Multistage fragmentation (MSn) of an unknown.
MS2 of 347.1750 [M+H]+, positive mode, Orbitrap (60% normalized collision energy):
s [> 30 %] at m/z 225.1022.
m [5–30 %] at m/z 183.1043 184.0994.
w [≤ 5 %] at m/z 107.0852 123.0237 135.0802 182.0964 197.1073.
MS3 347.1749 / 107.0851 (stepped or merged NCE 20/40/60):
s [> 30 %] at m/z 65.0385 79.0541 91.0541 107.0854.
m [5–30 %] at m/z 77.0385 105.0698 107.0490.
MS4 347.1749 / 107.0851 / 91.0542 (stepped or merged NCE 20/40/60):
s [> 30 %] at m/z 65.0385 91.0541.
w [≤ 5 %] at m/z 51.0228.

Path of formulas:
C22H23N2O2+, minus C14H12N2O2 gives C8H11+, minus CH4 gives C7H7+
{"formula": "C22H22N2O2", "smiles": "Cc1ccc(OCC(=O)Nc2ccc(Cc3ccncc3)cc2)cc1C", "name": "2-(3,4-dimethylphenoxy)-N-[4-(pyridin-4-ylmethyl)phenyl]acetamide"}
